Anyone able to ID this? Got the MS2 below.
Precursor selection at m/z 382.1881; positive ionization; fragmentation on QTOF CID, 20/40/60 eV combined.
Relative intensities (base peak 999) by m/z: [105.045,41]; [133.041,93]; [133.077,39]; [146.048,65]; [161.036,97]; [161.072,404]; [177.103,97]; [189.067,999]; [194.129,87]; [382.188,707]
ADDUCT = [M+H]+
FORMULA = C20H23N5O3
SMILES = CCn1c(=O)[nH]c2ccc(C(=O)NCc3cccc(N4CCOCC4)n3)cc21
